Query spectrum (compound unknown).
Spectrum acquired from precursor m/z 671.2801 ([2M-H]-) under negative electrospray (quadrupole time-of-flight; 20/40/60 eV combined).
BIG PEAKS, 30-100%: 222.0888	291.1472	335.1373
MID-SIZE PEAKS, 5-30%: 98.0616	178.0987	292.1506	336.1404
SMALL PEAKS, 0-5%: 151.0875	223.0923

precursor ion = C30H39N8O10-
formula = C15H20N4O5
rdbe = 8
smiles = O=C(Cn1cc(NC(=O)C2(C(=O)O)CCC2)cn1)N1CCOCC1
